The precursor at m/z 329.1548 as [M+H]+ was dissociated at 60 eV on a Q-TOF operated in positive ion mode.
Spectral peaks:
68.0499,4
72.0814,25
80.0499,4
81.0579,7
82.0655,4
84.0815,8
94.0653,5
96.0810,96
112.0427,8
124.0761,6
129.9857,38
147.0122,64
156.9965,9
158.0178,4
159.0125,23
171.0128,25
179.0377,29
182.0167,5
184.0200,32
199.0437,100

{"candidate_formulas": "C16H20N6S (+1.5 ppm), C15H22ClFN4O (+2.8 ppm), C14H22FN4O2P (+3.3 ppm); 48 CHNOPSFCl formulas within 10 ppm", "formula": "C15H22ClFN4O", "rdbe": "6", "smiles": "CCCNC(=O)CN1CCC(Nc2ncc(Cl)cc2F)CC1"}
